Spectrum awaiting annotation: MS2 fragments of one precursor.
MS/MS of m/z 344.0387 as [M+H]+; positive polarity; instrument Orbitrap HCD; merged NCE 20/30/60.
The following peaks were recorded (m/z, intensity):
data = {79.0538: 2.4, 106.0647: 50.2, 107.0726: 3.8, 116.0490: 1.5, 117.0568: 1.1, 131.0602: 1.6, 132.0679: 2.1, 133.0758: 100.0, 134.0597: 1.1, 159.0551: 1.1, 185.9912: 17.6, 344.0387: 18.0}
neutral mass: 343.0320
precursor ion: C16H15BrN3O+
fragments: 185.9912 C7H9BrN+, 133.0758 C8H9N2+, 107.0726 C7H9N+, 106.0647 C7H8N+
formula: C16H14BrN3O
rdbe: 11
groups: urea, benzene ring, indole, aryl bromide
name: 1-(4-bromo-2-methylphenyl)-3-(1H-indol-3-yl)urea
smiles: Cc1cc(Br)ccc1NC(=O)Nc1c[nH]c2ccccc12
